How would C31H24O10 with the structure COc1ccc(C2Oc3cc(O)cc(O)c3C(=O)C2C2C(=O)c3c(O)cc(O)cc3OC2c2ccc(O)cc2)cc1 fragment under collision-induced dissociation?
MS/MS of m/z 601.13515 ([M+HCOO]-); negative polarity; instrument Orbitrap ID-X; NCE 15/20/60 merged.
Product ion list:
# mass	Height
57.03422	23
65.00294	10
83.01359	8
93.03448	4
107.01363	14
125.02419	100
151.00360	30
211.06016	17
277.04996	5
308.03226	14
429.09608	10
555.12772	29
